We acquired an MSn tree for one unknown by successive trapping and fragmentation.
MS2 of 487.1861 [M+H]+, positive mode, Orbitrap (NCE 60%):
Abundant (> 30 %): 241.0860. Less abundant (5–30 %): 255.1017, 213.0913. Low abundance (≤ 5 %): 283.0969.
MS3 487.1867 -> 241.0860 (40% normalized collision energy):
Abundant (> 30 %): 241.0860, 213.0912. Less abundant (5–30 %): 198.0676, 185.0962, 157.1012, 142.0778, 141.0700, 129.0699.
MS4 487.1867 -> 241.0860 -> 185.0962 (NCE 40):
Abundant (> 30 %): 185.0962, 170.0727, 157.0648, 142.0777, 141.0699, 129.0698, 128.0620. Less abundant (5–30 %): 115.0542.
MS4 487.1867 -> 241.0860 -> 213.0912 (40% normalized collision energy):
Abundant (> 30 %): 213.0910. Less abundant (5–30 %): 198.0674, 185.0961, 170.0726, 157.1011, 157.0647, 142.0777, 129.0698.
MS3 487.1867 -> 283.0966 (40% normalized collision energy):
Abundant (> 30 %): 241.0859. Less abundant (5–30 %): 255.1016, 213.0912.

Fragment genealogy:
C28H27N2O6+ -(C13H14N2O3)-> C15H13O3+ -(C2O2)-> C13H13O+
C28H27N2O6+ -(C13H14N2O3)-> C15H13O3+ -(CO)-> C14H13O2+
C28H27N2O6+ -(C11H12N2O2)-> C17H15O4+
Question: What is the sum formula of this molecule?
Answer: C28H26N2O6
Question: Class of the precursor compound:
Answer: Phenylpropanoids and polyketides / Coumarins and derivatives
Question: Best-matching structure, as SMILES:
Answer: Cc1oc2cc3oc(=O)c(CCC(=O)NC(Cc4c[nH]c5ccccc45)C(=O)O)c(C)c3cc2c1C
Question: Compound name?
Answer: EiM07-28450
